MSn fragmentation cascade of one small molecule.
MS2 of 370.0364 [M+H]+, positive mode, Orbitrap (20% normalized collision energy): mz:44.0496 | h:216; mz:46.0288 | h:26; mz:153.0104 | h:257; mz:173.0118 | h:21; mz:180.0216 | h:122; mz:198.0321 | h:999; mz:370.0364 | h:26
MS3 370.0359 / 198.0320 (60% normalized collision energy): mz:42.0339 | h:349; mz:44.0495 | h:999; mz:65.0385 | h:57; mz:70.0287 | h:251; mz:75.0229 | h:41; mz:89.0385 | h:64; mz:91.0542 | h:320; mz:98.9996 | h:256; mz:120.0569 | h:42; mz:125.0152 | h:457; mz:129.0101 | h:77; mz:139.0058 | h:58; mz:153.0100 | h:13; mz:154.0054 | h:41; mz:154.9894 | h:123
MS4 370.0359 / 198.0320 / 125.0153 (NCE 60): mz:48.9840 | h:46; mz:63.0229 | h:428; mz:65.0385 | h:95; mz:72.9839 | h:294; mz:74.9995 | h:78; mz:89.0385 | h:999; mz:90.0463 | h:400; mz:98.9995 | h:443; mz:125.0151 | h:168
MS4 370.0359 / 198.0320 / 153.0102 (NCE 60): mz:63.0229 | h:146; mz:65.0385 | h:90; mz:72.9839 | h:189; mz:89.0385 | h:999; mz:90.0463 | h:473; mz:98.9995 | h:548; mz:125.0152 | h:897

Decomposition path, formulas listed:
C15H14Cl2N3O4+, minus C6H5ClN2O2 gives C9H9ClNO2+, minus C2H3NO2 gives C7H6Cl+
C15H14Cl2N3O4+, minus C6H5ClN2O2 gives C9H9ClNO2+, minus CH3NO gives C8H6ClO+
formula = C15H13Cl2N3O4
smiles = c1c([N+](=O)[O-])ccc(NC(=O)c2cc(Cl)ccc2OCCN)c1Cl
